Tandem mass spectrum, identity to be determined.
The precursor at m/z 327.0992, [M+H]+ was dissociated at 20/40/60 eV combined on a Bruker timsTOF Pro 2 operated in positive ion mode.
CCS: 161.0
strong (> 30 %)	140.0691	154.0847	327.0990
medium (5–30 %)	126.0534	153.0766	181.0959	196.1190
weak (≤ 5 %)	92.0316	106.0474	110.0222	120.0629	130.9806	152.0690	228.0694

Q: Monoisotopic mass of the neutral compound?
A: 326.0912
Q: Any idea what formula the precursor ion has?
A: C12H18F3N2O3S+
Q: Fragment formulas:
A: 196.1190 C8H15F3N2+; 181.0959 C7H12F3N2+; 154.0847 C6H11F3N+; 140.0691 C5H9F3N+; 126.0534 C4H7F3N+
Q: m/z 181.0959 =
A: C7H12F3N2+
Q: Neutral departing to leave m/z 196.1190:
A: C4H3O3S
Q: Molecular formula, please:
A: C12H17F3N2O3S
Q: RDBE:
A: 4
Q: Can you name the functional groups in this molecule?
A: tertiary amine, sulfonamide, piperazine, furan, trifluoromethyl
Q: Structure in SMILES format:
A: CC1CN(S(=O)(=O)c2ccoc2)CC(C)N1CC(F)(F)F
